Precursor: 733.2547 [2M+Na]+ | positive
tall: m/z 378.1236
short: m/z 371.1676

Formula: C19H18FN3O3
Instrument: Bruker timsTOF Pro 2
Collision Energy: 40 eV
Ccs: 256.3
